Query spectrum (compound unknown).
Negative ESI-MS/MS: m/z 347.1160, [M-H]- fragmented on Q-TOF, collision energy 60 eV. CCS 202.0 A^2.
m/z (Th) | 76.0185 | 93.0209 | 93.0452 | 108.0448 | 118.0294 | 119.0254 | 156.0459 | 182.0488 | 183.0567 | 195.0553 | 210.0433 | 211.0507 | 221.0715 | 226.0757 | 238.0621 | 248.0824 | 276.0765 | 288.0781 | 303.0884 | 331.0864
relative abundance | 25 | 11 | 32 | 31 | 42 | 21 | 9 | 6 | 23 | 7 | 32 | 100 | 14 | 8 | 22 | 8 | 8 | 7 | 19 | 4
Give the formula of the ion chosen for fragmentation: C19H15N4O3-. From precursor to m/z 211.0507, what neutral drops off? C7H8N2O. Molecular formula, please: C19H16N4O3. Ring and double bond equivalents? 14. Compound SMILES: COc1ccc(C(=O)Nc2ccc(C(=O)Nc3cccnc3)cc2)cn1.
